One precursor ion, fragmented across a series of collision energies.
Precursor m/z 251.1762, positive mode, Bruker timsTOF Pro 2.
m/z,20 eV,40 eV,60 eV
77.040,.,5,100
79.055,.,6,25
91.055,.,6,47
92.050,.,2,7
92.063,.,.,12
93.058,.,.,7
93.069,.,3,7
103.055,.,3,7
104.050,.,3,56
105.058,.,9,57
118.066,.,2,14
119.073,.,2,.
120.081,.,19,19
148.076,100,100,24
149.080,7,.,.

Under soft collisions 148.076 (C9H10NO+) leads; under hard collisions 77.040 (C6H5+) leads.
What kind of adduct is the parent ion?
[M+H]+
Major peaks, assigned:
148.076 C9H10NO+; 120.081 C8H10N+; 118.066 C8H8N+; 105.058 C7H7N+; 104.050 C7H6N+; 91.055 C7H7+; 79.055 C6H7+; 77.040 C6H5+
Neutral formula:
C14H22N2O2
Inferred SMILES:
CC(C)C(CO)NC(=O)c1ccc(N(C)C)cc1
